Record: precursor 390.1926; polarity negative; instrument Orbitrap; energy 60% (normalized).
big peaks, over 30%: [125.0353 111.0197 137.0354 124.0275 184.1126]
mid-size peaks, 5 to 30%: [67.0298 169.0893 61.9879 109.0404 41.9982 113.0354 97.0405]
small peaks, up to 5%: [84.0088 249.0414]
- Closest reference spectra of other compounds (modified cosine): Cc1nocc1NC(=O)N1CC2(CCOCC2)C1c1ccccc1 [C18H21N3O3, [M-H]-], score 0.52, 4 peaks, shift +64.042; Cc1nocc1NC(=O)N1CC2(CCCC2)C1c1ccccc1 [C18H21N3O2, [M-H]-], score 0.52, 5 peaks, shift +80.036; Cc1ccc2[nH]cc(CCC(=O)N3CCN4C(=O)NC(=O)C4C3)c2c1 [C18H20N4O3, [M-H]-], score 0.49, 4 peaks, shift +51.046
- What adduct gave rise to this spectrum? [M-H]-
- Formula: C22H25N5O2
- Are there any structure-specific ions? 41.9982 = cyanate
- Resolved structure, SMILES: C=CC(C)(C)C12CC3C(=O)NC(Cc4cnc[nH]4)C(=O)N3C1Nc1ccccc12
- Which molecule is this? 3,12-Dihydroroquefortine
